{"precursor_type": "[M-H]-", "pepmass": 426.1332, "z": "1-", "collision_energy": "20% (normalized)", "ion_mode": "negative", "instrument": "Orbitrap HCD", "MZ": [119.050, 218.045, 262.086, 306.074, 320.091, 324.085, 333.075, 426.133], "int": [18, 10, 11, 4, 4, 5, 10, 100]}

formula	C26H21NO5
class	Diarylheptanoids / Linear diarylheptanoids
smiles	O=C(C=Cc1ccc(O)cc1)C(C(=O)C=Cc1ccc(O)cc1)C(=O)Nc1ccccc1
name	CMC2.24
